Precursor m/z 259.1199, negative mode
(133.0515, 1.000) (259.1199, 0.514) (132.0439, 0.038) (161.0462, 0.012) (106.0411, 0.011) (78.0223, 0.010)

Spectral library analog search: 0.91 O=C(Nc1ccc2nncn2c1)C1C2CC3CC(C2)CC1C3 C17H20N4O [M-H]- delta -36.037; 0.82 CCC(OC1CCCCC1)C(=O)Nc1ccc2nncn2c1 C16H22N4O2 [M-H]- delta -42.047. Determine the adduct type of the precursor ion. [M-H]-. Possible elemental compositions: C13H16N4O2 (-0.6 ppm), C10H17FN4O3 (-5.0 ppm), C12H21ClN2O2 (-7.6 ppm); 14 CHNOPSFCl formulas within 10 ppm. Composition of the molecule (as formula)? C13H16N4O2. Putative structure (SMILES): CC(O)(C(=O)Nc1ccc2nncn2c1)C1CCC1. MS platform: Bruker timsTOF Pro 2. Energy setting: stepped 20/40/60 eV. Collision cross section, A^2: 161.7.
